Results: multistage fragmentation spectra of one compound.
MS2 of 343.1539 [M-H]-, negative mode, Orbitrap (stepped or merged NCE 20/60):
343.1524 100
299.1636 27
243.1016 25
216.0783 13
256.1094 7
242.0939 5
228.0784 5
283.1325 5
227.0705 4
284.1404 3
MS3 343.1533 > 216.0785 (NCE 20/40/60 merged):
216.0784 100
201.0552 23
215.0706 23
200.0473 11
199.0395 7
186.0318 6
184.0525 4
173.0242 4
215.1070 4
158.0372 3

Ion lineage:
C20H23O5- -(C7H11O2)-> C13H12O3-
Molecular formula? C20H24O5. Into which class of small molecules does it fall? Terpene lactones. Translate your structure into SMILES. CC(C)c1cc2c(c(O)c1O)C13CCCC(C)(C)C1C(OC3=O)C2=O. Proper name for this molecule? Galdosol.
